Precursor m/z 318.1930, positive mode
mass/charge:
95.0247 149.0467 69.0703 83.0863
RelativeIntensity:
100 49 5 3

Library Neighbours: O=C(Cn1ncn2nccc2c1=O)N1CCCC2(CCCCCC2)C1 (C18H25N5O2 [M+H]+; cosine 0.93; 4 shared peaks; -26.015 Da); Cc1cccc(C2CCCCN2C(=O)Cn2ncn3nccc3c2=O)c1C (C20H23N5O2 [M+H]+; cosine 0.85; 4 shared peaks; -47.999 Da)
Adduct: [M+H]+
Candidate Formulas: C16H23N5O2 (+1.7 ppm), C16H31NOS2 (+3.2 ppm), C10H25F2N5O4 (-5.5 ppm), C11H21F2N9 (-9.7 ppm); 15 CHNOPSFCl formulas within 10 ppm
Formula: C16H23N5O2
Fragments: 149.0467 C6H5N4O+, 69.0703 C5H9+
Rdbe: 8
Smiles: O=C(Cn1ncn2nccc2c1=O)NC1CCC(C)(C)CC1C
Name: 2-{4-oxo-4H,5H-pyrazolo[1,5-d][1,2,4]triazin-5-yl}-N-(2,4,4-trimethylcyclohexyl)acetamide
Instrument: Bruker timsTOF Pro 2
Collision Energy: 60 eV
Ccs: 178.0
